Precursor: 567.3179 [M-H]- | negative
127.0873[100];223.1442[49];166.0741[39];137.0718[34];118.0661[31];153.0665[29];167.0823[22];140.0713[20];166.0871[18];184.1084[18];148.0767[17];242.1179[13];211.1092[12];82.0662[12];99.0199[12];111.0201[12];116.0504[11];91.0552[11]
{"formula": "C31H44N4O6", "precursor_ion": "C31H43N4O6-", "fragments": "91.0552 C7H7-", "smiles": "CC(C)CC1NC(=O)C(Cc2ccccc2)NC(=O)C(CCCCCC(=O)C2CO2)NC(=O)C2CCCCN2C1=O", "instrument": "Orbitrap ID-X", "collision_energy": "NCE 60"}
